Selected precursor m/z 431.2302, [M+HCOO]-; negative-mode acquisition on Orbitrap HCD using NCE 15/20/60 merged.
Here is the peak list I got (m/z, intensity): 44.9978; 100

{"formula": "C21H30N4O3", "groups": "alcohol; tertiary amine; urea; benzene ring; piperidine", "smiles": "Cc1nc(CN2CCC(CNC(=O)NCc3cccc(CO)c3)CC2)oc1C"}
